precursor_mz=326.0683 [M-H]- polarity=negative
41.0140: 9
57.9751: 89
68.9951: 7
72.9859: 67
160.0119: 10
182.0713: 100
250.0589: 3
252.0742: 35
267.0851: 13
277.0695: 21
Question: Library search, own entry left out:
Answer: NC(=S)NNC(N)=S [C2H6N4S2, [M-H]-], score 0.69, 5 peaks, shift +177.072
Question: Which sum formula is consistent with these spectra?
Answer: C13H12F3N5S
Question: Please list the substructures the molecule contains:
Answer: benzene ring, pyrimidine, trifluoromethyl
Question: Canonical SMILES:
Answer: c1(-c2cc(C(F)(F)F)nc(NNC(N)=S)n2)cccc(C)c1
Question: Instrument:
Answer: Orbitrap ID-X
Question: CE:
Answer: NCE 60%
